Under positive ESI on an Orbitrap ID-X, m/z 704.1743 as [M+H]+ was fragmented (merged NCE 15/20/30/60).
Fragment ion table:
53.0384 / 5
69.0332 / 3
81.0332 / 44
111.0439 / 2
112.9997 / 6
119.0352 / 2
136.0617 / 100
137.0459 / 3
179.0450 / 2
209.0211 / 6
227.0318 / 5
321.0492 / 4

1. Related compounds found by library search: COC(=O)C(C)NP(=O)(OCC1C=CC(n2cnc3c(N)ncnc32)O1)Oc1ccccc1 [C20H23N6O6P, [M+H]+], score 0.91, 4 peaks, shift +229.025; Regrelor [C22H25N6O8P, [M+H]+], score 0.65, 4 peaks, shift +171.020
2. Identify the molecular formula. C25H34N7O13PS
3. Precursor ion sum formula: C25H35N7O13PS+
4. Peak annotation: 136.0617 C5H6N5+; 81.0332 C5H5O+; 53.0384 C4H5+
5. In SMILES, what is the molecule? COC1C(OP(=O)(OCC2OC(n3cnc4c(N)ncnc43)CC2O)SCOC(=O)OC(C)C)C(CO)OC1n1ccc(=O)[nH]c1=O
6. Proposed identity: Inarigivir soproxil
